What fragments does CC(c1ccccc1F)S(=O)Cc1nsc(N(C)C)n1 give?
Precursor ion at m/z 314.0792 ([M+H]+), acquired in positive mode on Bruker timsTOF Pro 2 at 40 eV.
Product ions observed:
30-100%: m/z 103.0550, 123.0611 [C8H8F+], 143.0519
5-30%: m/z 77.0390 [C6H5+], 142.0438 [C5H8N3S+], 174.0168, 192.0265 [C5H10N3OS2+]
0-5%: m/z 71.0607
